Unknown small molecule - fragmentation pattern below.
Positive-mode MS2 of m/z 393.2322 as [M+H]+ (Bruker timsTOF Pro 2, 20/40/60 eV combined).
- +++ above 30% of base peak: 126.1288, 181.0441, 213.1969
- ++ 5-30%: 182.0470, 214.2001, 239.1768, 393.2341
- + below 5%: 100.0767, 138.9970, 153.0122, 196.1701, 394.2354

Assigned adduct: [M+H]+. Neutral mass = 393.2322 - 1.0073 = 392.2249 Da.
Formula: C20H32N4O2S, +0.8 ppm, RDBE 7 (one of 56 candidates at 10 ppm).
Taking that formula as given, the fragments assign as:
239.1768 C13H23N2O2+, loss of C7H10N2S
213.1969 C12H25N2O+, loss of C8H8N2OS
181.0441 C8H9N2OS+, loss of C12H24N2O
153.0122 C6H5N2OS+, loss of C14H28N2O
126.1288 C8H16N+, loss of C12H17N3O2S
Bond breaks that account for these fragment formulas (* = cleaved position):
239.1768 *C(=O)N1CCC(CCCN2CCOCC2)CC1
213.1969 *N1CCC(CCCN2CCOCC2)CC1
181.0441 *C(=O)Nc1nc2c(s1)CCCC2
126.1288 *CCCC1CCN(*)CC1
Our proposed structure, O=C(Nc1nc2c(s1)CCCC2)N1CCC(CCCN2CCOCC2)CC1, matches the formula C20H32N4O2S.
